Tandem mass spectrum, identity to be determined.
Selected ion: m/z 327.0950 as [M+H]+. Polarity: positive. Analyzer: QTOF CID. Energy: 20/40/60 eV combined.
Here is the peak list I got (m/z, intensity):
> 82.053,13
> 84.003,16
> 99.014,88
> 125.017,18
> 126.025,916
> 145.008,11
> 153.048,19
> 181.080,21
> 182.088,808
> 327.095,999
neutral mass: 326.0871
precursor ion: C13H19N4O2S2+
fragments: 182.088 C9H14N2S+; 126.025 C5H6N2S+; 99.014 C4H5NS+
formula: C13H18N4O2S2
rdbe: 7
groups: sulfonamide; pyrazole; thiazole
smiles: CCC1CCc2nc(NS(=O)(=O)c3cnn(C)c3)sc2C1
